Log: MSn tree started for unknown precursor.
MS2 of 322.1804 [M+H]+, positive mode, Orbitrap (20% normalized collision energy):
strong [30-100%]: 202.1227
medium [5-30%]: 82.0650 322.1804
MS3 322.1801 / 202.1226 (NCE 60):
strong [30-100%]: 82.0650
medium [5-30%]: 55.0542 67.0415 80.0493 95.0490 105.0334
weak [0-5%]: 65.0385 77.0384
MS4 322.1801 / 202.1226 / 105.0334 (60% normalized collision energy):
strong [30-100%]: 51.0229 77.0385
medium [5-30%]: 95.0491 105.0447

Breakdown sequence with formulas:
C21H24NO2+, minus C8H8O gives C13H16NO+, minus C6H11N gives C7H5O+
Proposed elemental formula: C21H23NO2
Structural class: Organic oxygen compounds > Organooxygen compounds
Top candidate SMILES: O=C(CC1CCCC(CC(=O)c2ccccc2)N1)c1ccccc1
Known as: 2-(6-phenacylpiperidin-2-yl)-1-phenylethanone
